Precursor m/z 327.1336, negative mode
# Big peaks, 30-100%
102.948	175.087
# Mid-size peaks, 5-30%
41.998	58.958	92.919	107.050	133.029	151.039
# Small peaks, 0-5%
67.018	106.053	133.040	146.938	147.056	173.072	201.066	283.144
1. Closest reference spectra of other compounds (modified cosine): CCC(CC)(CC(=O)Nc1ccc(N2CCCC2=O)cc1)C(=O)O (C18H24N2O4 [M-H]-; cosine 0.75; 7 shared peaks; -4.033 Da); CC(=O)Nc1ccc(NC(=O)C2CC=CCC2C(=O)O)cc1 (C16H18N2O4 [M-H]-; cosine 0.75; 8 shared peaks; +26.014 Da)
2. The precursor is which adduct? [M-H]-
3. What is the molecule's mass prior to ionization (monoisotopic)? 328.1423
4. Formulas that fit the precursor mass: C13H29ClN2OS2 (-0.3 ppm), C13H20F4N2O3 (-0.4 ppm), C17H23F2O2P (+1.5 ppm), C18H20N2O4 (-4.4 ppm), C10H21FN4O7 (+4.4 ppm); 26 CHNOPSFCl formulas within 5 ppm
5. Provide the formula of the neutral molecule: C18H20N2O4
6. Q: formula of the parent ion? C18H19N2O4-
7. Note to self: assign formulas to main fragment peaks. 175.087 C10H11N2O-, 107.050 C7H7O-, 41.998 CNO-
8. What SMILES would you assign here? O=C(O)C1CC=CCC1C(=O)Nc1ccc(N2CCCC2=O)cc1
9. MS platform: Orbitrap ID-X
10. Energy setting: NCE 60
